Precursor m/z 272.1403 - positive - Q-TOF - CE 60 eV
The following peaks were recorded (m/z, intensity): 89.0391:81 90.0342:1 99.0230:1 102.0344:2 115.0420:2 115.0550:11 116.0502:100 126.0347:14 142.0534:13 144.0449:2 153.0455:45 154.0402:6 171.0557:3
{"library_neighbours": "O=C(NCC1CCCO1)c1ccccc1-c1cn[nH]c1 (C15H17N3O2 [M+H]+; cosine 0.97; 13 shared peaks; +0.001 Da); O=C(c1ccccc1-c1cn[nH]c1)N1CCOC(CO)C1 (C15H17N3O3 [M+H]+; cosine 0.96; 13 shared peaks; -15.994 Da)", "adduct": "[M+H-CH3OH]+", "formula": "C16H21N3O3", "precursor_ion": "C15H18N3O2+", "fragments": "116.0502 C8H6N+; 115.0550 C9H7+; 89.0391 C7H5+", "smiles": "COc1cc(CN2CCOC(c3nnc(C)o3)C2)ccc1C"}
